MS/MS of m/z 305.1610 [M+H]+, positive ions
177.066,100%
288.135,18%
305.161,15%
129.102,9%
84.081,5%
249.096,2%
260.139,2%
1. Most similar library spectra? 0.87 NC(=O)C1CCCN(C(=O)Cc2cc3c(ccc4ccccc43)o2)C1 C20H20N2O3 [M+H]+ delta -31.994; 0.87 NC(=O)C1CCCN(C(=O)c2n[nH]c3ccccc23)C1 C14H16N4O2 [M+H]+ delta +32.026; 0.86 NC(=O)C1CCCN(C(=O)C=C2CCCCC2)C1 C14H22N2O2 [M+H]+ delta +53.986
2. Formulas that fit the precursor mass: C7H22ClFN8O2 (-0.3 ppm), C15H20N4O3 (+0.6 ppm), C10H23F3N4OS (-2.4 ppm), C12H21FN4O4 (-3.2 ppm), C10H21ClN8O (+3.4 ppm); 13 CHNOPSFCl formulas within 5 ppm
3. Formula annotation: C15H20N4O3
4. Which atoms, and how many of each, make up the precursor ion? C15H21N4O3+
5. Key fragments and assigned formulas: 288.135 C15H18N3O3+; 177.066 C9H9N2O2+; 129.102 C6H13N2O+; 84.081 C5H10N+
6. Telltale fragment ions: 84.081 = tetrahydropyridinium (piperidine type)
7. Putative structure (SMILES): NC(=O)C1CCCCN1C(=O)Cn1cnc2c(c1=O)CCC2
8. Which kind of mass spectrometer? Orbitrap ID-X
9. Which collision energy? 15% (normalized)
